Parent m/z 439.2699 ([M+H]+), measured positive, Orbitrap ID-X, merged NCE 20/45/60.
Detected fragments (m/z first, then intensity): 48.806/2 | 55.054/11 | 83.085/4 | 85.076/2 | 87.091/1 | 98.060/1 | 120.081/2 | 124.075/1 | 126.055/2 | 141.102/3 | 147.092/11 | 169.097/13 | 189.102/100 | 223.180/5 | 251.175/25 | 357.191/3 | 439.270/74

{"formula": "C25H34N4O3", "smiles": "CC(=O)N1CCc2cc(N3CC(C(=O)N4CCN(C5CCCCC5)CC4)CC3=O)ccc21", "name": "1-(1-ACETYL-2,3-DIHYDRO-1H-INDOL-5-YL)-4-(4-CYCLOHEXYLPIPERAZINE-1-CARBONYL)PYRROLIDIN-2-ONE"}
